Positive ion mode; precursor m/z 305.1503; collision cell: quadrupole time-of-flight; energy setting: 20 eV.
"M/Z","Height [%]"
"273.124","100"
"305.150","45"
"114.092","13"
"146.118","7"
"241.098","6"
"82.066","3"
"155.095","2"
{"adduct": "[M+H]+", "neutral_mass": "304.1423", "neutral_losses": "CH4O (methanol) to 273.124", "formula": "C16H20N2O4", "groups": "amide, methoxy, benzene ring, pyrrolidine", "smiles": "C1(OC)CC(COC)N(C(=O)Cc2noc3ccccc23)C1"}
